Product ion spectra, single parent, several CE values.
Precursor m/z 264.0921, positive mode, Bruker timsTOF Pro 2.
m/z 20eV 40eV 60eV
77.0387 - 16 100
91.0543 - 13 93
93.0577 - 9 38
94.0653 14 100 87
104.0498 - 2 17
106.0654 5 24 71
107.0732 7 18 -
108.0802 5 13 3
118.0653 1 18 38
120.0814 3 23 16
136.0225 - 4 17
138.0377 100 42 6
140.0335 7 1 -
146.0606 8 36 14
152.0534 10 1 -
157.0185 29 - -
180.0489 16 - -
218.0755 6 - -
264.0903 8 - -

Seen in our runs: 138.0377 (C7H8NS+) tops the low-energy scan, 77.0387 (C6H5+) tops the high-energy scan.
1. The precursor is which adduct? [M+H]+
2. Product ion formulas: 180.0489 C9H10NOS+; 157.0185 C4H5N4OS+; 152.0534 C8H10NS+; 146.0606 C9H8NO+; 138.0377 C7H8NS+; 136.0225 C7H6NS+; 120.0814 C8H10N+; 118.0653 C8H8N+
3. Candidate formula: C11H13N5OS
4. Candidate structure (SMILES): Cc1ccccc1NC(=O)CSc1nnnn1C
